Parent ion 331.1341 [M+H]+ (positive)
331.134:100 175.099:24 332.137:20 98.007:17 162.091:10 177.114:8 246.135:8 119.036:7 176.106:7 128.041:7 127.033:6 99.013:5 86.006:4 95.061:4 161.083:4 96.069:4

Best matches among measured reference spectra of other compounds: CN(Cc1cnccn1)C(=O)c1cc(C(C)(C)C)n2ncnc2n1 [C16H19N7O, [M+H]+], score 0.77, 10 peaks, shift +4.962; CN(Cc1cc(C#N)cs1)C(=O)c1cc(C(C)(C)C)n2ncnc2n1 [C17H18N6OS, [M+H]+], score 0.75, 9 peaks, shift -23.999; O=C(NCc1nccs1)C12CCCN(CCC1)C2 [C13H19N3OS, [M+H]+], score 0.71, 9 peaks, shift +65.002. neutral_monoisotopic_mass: 330.1263. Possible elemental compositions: C15H18N6OS (+1.6 ppm), C12H19FN6O2S (-1.8 ppm), C12H24F2N2O2S2 (+6.4 ppm), C10H24FN4O3PS (-6.8 ppm), C16H19N4O2P (+6.8 ppm); 62 CHNOPSFCl formulas within 10 ppm. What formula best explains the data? C15H18N6OS. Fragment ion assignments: 177.114 C9H13N4+; 175.099 C9H11N4+; 98.007 C4H4NS+. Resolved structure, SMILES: CN(Cc1ccns1)C(=O)c1cc(C(C)(C)C)n2ncnc2n1. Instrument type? Bruker timsTOF Pro 2. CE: 20/40/60 eV combined. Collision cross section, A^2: 177.5.
